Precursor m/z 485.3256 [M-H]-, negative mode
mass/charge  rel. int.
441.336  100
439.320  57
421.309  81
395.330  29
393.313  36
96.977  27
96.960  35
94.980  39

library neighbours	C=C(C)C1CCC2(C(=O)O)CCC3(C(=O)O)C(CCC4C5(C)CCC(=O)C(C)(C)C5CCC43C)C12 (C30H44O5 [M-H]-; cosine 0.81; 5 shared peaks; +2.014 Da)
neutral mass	486.3345
formula	C30H46O5
fragments	441.336 C29H45O3-; 439.320 C29H43O3-; 421.309 C29H41O2-; 395.330 C28H43O-; 393.313 C28H41O-
class	Lipids and lipid-like molecules / Prenol lipids
np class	Terpenoids / Triterpenoids / Lupane triterpenoids
smiles	C(=O)(O)C12CCC3(C(=O)O)CCC(C(=C)C)C3C1CCC1C3(C)CCC(O)C(C)(C)C3CCC12C
reported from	Heteropanax fragrans
instrument	Orbitrap ID-X
collision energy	NCE 60%
